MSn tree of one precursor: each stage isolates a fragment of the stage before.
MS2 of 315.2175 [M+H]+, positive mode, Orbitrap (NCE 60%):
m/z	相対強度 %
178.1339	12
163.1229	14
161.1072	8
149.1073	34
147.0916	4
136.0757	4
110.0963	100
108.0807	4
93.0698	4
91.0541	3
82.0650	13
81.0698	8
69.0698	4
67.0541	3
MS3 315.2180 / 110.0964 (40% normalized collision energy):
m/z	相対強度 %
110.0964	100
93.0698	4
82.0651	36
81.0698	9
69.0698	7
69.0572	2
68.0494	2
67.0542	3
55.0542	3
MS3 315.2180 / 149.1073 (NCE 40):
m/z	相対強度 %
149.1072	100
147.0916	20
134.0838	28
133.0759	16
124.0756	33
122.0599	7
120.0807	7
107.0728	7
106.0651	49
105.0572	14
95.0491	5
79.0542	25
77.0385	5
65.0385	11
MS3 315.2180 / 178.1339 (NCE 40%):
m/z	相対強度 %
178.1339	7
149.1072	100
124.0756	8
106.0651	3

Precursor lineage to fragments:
C18H27N4O+, minus C11H15N3O gives C7H12N+
C18H27N4O+, minus C9H14N2O gives C9H13N2+
C18H27N4O+, minus C8H11NO gives C10H16N3+
- Assigned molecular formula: C18H26N4O
- Structural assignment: CN(C)c1nccc2c1CN(C(=O)C13CCCC1NCC3)CC2
